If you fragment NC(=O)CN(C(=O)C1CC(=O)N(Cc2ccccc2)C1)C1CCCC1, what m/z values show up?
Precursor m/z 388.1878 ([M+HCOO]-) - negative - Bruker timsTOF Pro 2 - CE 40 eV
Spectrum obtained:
299.1761 100 C18H23N2O2-
202.0877 53 C12H12NO2-
141.1034 46 C7H13N2O-
200.0721 40 C12H10NO2-
172.0775 21 C11H10NO-
180.1027 18 C10H14NO2-
256.0862 10
283.1462 7 C17H19N2O2-
342.1814 7 C19H24N3O3-
300.1852 6
166.1223 6 C10H16NO-
230.1071 4
111.0327 4 C5H5NO2-
325.1556 4 C19H21N2O3-
255.1009 4
274.1197 3 C14H16N3O3-
109.0172 3 C5H3NO2-
192.1059 2
201.0816 2 C12H11NO2-
132.0452 2 C8H6NO-
Collision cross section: 197.2
